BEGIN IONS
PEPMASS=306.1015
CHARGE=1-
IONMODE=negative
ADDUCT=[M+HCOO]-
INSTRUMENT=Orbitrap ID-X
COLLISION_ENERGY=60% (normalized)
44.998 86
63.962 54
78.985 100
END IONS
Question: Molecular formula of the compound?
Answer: C11H19NO4S
Question: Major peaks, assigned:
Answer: 78.985 CH3O2S-, 63.962 O2S-
Question: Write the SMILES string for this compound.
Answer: CS(=O)(=O)CC1(C(=O)NC2CCCC2)COC1
